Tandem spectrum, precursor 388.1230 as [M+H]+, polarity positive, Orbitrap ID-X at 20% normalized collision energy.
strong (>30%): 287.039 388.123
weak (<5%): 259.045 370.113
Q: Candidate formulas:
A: C12H21Cl2F2N7O (+1.2 ppm), C18H18FN5O2S (-2.1 ppm), C14H20F3NO8 (+4.2 ppm); 64 CHNOPSFCl formulas within 5 ppm
Q: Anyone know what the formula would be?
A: C18H18FN5O2S
Q: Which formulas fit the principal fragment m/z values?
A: 287.039 C13H8FN4OS+
Q: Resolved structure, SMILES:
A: O=C(CSc1nnc2ccc(-c3ccc(F)cc3)nn12)NCC1CCCO1
Q: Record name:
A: 2-{[6-(4-fluorophenyl)-[1,2,4]triazolo[4,3-b]pyridazin-3-yl]sulfanyl}-N-[(oxolan-2-yl)methyl]acetamide
